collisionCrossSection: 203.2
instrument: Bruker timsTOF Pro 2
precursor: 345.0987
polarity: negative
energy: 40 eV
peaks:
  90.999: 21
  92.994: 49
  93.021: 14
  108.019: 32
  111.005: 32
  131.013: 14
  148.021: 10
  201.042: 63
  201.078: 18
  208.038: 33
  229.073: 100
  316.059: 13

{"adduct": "[M-H]-", "formula": "C14H14F4N4O2", "rdbe": "8", "groups": "amide, pyridine, pyrazole", "smiles": "CCn1cc(NC(=O)c2ccc(OCC(F)(F)C(F)F)nc2)cn1"}
